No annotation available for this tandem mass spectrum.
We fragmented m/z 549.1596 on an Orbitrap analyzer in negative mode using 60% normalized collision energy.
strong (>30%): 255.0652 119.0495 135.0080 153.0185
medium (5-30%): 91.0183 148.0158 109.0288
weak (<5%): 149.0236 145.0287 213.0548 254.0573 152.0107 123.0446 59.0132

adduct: [M-H]-
neutral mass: 550.1686
precursor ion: C26H29O13-
fragments: 255.0652 C15H11O4-; 153.0185 C7H5O4-; 149.0236 C8H5O3-; 148.0158 C8H4O3-; 135.0080 C7H3O3-; 119.0495 C8H7O-; 109.0288 C6H5O2-; 91.0183 C6H3O-
formula: C26H30O13
rdbe: 12
class: Flavonoids
np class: Shikimates and Phenylpropanoids > Flavonoids > Chalcones
groups: ketone; phenol; alcohol; glycoside; benzene ring
smiles: O=C(C=Cc1ccc(O)cc1)c1ccc(OC2OC(CO)C(O)C(O)C2OC2OCC(O)(CO)C2O)cc1O
name: Licraside
main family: Fabaceae
